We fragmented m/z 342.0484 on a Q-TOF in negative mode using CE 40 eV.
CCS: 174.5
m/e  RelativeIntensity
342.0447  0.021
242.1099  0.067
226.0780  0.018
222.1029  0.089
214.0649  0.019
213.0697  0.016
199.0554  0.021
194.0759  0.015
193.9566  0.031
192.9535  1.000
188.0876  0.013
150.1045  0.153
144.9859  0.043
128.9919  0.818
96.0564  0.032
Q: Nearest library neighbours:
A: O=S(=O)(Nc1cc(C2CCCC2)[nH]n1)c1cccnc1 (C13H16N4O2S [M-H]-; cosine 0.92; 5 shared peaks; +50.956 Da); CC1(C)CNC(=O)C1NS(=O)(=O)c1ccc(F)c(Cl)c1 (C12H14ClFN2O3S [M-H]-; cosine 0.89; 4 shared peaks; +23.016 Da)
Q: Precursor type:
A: [M-H]-
Q: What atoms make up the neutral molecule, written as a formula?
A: C14H15ClFN3O2S
Q: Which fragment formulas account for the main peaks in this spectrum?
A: 192.9535 C6H3ClFO2S-, 128.9919 C6H3ClF-, 96.0564 C4H6N3-
Q: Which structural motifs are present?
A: sulfone; benzene ring; aryl fluoride; aryl chloride
Q: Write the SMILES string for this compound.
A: O=S(=O)(Cc1nnc2n1CCCCC2)c1ccc(F)c(Cl)c1
